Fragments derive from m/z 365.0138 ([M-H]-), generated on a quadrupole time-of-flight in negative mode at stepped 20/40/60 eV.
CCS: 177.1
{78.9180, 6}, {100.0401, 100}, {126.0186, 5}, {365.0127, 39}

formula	C15H15BrN2O4
fragments	126.0186 C5H4NO3-, 100.0401 C4H6NO2-, 78.9180 Br-
smiles	c1(Br)ccccc1N1CCC(C(=O)NC2(C(=O)O)CC2)C1=O
